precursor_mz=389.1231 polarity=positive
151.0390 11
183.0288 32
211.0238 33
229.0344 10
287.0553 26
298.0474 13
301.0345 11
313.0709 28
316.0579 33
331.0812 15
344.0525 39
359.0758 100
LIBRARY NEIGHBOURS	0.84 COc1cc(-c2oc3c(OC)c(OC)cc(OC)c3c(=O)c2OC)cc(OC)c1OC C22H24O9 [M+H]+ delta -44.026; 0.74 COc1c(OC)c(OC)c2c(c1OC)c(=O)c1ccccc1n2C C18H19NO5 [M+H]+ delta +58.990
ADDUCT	[M+H]+
FORMULA	C20H20O8
PRECURSOR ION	C20H21O8+
FRAGMENTS	359.0758 C18H15O8+, 331.0812 C17H15O7+, 313.0709 C17H13O6+
NP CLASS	Shikimates and Phenylpropanoids > Flavonoids > Flavones
SMILES	COc1ccc(-c2cc(=O)c3c(OC)c(OC)c(OC)c(OC)c3o2)cc1O
NAME	3'-Demethylnobiletin
REPORTED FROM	Citrus reticulata, Citrus deliciosa, Citrus kinokuni and 1 more
INSTRUMENT	Orbitrap ID-X
COLLISION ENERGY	NCE 60%
